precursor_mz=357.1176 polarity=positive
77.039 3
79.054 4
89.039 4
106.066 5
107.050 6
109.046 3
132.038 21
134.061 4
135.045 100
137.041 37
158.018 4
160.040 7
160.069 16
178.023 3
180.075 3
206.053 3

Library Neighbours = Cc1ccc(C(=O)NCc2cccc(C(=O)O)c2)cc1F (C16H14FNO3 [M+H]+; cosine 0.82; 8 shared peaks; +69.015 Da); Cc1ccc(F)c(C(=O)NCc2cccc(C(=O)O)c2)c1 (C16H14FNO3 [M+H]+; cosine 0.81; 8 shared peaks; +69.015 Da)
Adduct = [M+H]+
Neutral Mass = 356.1096
Formula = C15H15F3N4O3
Fragments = 180.075 C6H9F3N3+, 178.023 C5H3F3N3O+, 89.039 C7H5+, 79.054 C6H7+, 77.039 C6H5+
Groups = carboxylic acid, urea, benzene ring, pyrazole, trifluoromethyl
Smiles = CCn1ncc(NC(=O)NCc2cccc(C(=O)O)c2)c1C(F)(F)F
Instrument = Bruker timsTOF Pro 2
Collision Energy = 40 eV
Ccs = 178.3
